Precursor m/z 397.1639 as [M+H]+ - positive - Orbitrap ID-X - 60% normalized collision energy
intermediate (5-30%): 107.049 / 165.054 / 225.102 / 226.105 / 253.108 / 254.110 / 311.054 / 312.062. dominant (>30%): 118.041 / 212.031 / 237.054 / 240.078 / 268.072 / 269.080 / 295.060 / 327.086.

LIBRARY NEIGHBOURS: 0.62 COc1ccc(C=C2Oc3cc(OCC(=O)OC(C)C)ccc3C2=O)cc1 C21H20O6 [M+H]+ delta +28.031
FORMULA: C23H24O6
CLASS: Isoflav-2-enes
NAME: pentyl {[3-(2-methoxyphenyl)-4-oxo-4H-chromen-7-yl]oxy}acetate
SMILES: O(CCCCC)C(=O)COc1ccc2c(=O)c(-c3ccccc3OC)coc2c1
